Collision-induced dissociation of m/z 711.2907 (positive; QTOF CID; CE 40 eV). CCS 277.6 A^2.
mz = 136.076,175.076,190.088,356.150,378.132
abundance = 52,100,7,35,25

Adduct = [2M+H]+
Neutral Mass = 355.1420
Formula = C20H21NO5
Fragments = 356.150 C20H22NO5+, 175.076 C11H11O2+, 136.076 C8H10NO+
Smiles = COc1cccc(C(NC(=O)c2cccc(C3CCOC3)c2)C(=O)O)c1
